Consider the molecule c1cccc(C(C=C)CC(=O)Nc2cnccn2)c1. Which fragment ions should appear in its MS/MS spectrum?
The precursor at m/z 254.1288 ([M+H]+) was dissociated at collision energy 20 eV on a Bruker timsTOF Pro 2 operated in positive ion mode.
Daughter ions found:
96.056:100[C4H6N3+] 117.070:13[C9H9+] 122.036:12[C5H4N3O+] 131.086:6[C10H11+] 159.081:21[C11H11O+] 227.119:3 236.119:3[C15H14N3+] 254.129:39[C15H16N3O+]
Collision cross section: 161.7
